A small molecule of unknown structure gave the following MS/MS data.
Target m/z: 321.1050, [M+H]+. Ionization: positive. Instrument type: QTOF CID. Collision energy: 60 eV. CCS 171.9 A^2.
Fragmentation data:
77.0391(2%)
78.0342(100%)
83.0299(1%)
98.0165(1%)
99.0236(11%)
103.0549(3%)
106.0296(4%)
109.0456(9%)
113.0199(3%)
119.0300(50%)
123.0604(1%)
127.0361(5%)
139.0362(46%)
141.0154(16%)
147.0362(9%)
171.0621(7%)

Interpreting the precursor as [M+H]+ gives M = 321.1050 - 1.0073, i.e. 320.0977 Da.
Elemental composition C16H14F2N2O3 (+1.5 ppm, RDBE 10), picked from 72 formulas within 10 ppm.
Diagnostic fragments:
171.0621 C9H9F2O+, loss of C7H6N2O2
139.0362 C8H5F2+, loss of C8H10N2O3
78.0342 C5H4N+, loss of C11H11F2NO3
Possible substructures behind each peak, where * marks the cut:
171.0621 *C(=O)C(*)(C)c1cc(F)ccc1F
139.0362 *C(*)(C)c1cc(F)ccc1F
78.0342 *c1ccccn1
Our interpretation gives methyl 2-(2,5-difluorophenyl)-2-[(pyridin-2-yl)formamido]propanoate (C16H14F2N2O3): COC(=O)C(C)(NC(=O)c1ccccn1)c1cc(F)ccc1F
